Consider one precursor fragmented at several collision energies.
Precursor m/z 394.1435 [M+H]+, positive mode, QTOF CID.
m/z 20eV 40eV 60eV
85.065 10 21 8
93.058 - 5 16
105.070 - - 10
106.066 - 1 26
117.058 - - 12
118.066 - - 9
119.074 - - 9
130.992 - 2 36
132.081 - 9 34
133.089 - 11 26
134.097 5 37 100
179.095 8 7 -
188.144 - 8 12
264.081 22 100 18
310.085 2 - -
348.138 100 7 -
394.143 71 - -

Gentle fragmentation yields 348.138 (C17H22N3O3S+) as the main ion, while stronger fragmentation makes 134.097 (C9H12N+) the main ion.
1. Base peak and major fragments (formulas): 348.138 C17H22N3O3S+; 264.081 C12H14N3O2S+; 134.097 C9H12N+; 133.089 C9H11N+; 132.081 C9H10N+; 130.992 C3H3N2O2S+; 117.058 C8H7N+; 106.066 C7H8N+
2. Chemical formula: C18H23N3O5S
3. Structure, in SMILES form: CC(C)(C(=O)O)c1ccc(NS(=O)(=O)c2cnn(C3CCOCC3)c2)cc1
